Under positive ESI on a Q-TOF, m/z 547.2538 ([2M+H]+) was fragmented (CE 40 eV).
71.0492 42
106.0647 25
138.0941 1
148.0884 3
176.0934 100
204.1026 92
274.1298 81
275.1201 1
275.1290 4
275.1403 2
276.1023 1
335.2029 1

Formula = C13H15N5O2
Rdbe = 9
Smiles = O=C(Nc1ccc(Cc2nnn[nH]2)cc1)C1CCCO1
